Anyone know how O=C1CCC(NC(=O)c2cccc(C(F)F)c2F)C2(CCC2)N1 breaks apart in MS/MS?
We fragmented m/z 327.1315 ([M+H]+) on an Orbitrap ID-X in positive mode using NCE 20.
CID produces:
138.0911 / 100, 173.0208 / 63, 327.1313 / 54, 309.1209 / 25, 310.1049 / 9, 137.1071 / 5, 121.0646 / 5, 95.0853 / 4, 93.0698 / 3, 94.0649 / 3, 96.0805 / 3, 190.0471 / 3, 307.1253 / 2, 110.0961 / 2
